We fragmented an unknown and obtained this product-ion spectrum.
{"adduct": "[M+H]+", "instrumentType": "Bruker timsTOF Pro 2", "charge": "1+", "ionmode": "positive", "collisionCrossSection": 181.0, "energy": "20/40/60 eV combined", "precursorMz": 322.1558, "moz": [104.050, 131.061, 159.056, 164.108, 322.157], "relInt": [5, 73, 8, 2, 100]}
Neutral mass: 321.1477. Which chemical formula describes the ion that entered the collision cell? C19H20N3O2+. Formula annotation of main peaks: 159.056 C9H7N2O+, 131.061 C8H7N2+, 104.050 C7H6N+. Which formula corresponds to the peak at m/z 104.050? C7H6N+. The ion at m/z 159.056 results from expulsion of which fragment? C10H13NO. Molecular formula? C19H19N3O2. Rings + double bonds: 12. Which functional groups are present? amide; benzene ring; pyridine. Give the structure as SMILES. Cc1ccc2c(c1)N(C(=O)Cc1c[nH]c3ncccc13)CC(C)O2.
